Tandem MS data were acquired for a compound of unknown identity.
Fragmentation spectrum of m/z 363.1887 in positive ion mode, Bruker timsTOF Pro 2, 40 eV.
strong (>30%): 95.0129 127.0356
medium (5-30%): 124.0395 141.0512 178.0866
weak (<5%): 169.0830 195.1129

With [M+H]+ as the ion type, we get M = 363.1887 - 1.0073 = 362.1814.
Mass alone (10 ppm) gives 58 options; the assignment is C20H24F2N2O2, error +2.3 ppm, RDBE 9.
Interpretation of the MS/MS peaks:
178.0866 C10H12NO2+, loss of C10H13F2N
127.0356 C7H5F2+, loss of C13H20N2O2
124.0395 C6H6NO2+, loss of C14H19F2N
95.0129 C5H3O2+, loss of C15H22F2N2
Taken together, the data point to N-[1-(2,5-difluorophenyl)-2-methylpropyl]-1-(furan-2-carbonyl)piperidin-4-amine (C20H24F2N2O2; CC(C)C(NC1CCN(C(=O)c2ccco2)CC1)c1cc(F)ccc1F).
